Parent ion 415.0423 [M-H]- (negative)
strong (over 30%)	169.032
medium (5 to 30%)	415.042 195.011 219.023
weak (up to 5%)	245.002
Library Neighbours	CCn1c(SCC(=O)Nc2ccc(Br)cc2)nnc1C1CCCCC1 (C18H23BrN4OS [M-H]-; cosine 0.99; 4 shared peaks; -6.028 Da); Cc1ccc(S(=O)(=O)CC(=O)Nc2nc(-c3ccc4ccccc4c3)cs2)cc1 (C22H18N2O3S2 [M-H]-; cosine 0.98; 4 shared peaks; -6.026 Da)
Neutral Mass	416.0501
Formula	C19H16N2O5S2
Precursor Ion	C19H15N2O5S2-
Rdbe	13
Smiles	c12cc(-c3csc(NC(=O)CS(=O)(=O)c4ccc(C)cc4)n3)ccc1OCO2
Instrument	Orbitrap ID-X
Collision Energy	NCE 20%
